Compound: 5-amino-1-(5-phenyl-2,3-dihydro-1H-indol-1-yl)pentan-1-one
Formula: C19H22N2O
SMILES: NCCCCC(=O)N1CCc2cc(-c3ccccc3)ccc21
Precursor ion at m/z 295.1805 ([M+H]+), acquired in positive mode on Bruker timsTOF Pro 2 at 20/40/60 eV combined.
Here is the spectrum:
278.156 999 C19H20NO+
204.082 90 C15H10N+
196.113 843 C14H14N+
194.097 452 C14H12N+
181.089 101 C13H11N+
180.083 102 C13H10N+
178.079 88 C14H10+
167.085 73 C13H11+
